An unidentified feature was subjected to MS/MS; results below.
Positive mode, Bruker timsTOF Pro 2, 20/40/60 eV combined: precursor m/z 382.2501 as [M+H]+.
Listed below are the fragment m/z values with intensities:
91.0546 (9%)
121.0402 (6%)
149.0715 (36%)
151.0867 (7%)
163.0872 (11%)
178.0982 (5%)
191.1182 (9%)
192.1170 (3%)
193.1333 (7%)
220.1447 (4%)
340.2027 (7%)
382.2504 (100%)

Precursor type [M+H]+; M(neutral) = 382.2501 - 1.0073 = 381.2428 Da.
Elemental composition C23H31N3O2 (+3.1 ppm, RDBE 10), picked from 32 formulas within 10 ppm.
Formulas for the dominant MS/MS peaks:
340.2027 C20H26N3O2+, loss of propene (C3H6)
193.1333 C11H17N2O+, loss of C12H15NO
191.1182 C11H15N2O+, loss of C12H17NO
178.0982 C9H12N3O+, loss of C14H20O
163.0872 C9H11N2O+, loss of C14H21NO
151.0867 C8H11N2O+, loss of C15H21NO
149.0715 C8H9N2O+, loss of C15H23NO
121.0402 C6H5N2O+, loss of C17H27NO
91.0546 C7H7+, loss of C16H25N3O2
Cleavage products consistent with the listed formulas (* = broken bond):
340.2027 *N(CC)c1ccc(C(=O)N2CCCC(CO)(c3ccccc3)C2)cn1
193.1333 *C(=O)c1ccc(N(CC)CCC)nc1
191.1182 *C(=O)c1ccc(N(CC)CCC)nc1
151.0867 *C(=O)c1ccc(N(*)CC)nc1
The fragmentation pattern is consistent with CCCN(CC)c1ccc(C(=O)N2CCCC(CO)(c3ccccc3)C2)cn1, formula C23H31N3O2.
